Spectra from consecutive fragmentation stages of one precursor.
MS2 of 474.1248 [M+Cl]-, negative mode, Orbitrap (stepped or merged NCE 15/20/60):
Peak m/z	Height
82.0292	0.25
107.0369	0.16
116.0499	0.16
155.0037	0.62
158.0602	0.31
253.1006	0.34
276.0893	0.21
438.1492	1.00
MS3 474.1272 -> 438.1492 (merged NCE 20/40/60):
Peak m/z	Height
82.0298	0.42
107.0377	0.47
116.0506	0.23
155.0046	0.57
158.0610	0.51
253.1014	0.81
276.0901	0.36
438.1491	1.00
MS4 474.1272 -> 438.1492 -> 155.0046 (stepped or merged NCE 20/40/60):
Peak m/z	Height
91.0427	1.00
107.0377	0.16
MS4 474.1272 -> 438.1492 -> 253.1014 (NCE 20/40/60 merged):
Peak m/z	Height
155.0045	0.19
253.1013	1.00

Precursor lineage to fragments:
C23H25ClN3O4S- -(ClH)-> C23H24N3O4S- -(C17H19N2O2)-> C6H5NO2S-
C23H25ClN3O4S- -(ClH)-> C23H24N3O4S- -(C11H7NO2)-> C12H17N2O2S-
formula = C23H25N3O4S
smiles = Cc1onc(-c2ccccc2)c1C(=O)Nc1ccc(S(=O)(=O)N2CCC(C)CC2)cc1
